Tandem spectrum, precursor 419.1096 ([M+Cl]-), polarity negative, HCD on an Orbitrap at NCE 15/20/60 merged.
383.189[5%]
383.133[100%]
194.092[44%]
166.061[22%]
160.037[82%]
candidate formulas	C15H30ClN2O3PS (-0.3 ppm), C11H20F3N8O2P (+0.8 ppm), C16H23F3O7 (+1.6 ppm), C17H19F3N4O3 (-1.9 ppm); 63 CHNOPSFCl formulas within 5 ppm
formula	C17H19F3N4O3
groups	amide, imide, tertiary amine, urea, benzene ring, piperidine, trifluoromethyl
smiles	CN1C(=O)NC2(CCN(CC(=O)Nc3ccccc3C(F)(F)F)CC2)C1=O
